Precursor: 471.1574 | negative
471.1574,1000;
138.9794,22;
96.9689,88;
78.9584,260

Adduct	[M-H]-
Candidate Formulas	C11H23F6N10O2P (-0.1 ppm), C17H30F5O7P (-0.5 ppm), C20H29F4O6P (+1.9 ppm), C22H30FO8P (-3.3 ppm), C24H28N2O6S (-4.5 ppm); 160 CHNOPSFCl formulas within 5 ppm
Formula	C22H30FO8P
Precursor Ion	C22H29FO8P-
Smiles	C(=O)(COP(=O)(O)O)C1(O)C(C)CC2C3CCC4=CC(=O)C=CC4(C)C3(F)C(O)CC21C
Instrument	Orbitrap ID-X
Collision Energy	NCE 20%
